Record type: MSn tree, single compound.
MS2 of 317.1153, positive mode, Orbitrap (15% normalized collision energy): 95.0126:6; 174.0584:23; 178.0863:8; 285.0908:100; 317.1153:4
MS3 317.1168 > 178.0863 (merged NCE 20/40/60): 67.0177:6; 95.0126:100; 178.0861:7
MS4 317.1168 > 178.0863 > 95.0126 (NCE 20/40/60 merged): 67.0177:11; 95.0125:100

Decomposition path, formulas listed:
C13H21N2O5S+ -(C3H9NO3S)-> C10H12NO2+ -(C5H9N)-> C5H3O2+
Adduct	[M+H]+
Formula	C13H20N2O5S
Smiles	COC1(CNC(=O)c2ccoc2)CCN(S(C)(=O)=O)CC1
